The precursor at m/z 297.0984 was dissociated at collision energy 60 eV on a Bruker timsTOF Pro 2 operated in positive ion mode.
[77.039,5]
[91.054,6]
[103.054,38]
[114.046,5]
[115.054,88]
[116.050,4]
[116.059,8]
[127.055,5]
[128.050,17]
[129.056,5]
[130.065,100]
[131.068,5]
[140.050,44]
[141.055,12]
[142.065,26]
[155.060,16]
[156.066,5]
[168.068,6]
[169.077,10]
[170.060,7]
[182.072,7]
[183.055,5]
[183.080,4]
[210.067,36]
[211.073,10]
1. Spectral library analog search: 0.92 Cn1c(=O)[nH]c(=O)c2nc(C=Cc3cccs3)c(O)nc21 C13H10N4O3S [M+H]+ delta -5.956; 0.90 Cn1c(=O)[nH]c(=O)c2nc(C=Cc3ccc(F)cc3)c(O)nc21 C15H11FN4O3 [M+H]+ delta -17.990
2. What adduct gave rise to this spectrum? [M+H]+
3. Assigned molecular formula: C15H12N4O3
4. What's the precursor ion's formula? C15H13N4O3+
5. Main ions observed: 103.054 C8H7+; 91.054 C7H7+; 77.039 C6H5+
6. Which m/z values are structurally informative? 91.054 = benzyl/tropylium; 77.039 = phenyl
7. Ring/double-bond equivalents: 12
8. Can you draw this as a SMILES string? Cn1c(=O)[nH]c(=O)c2nc(C=Cc3ccccc3)c(O)nc21
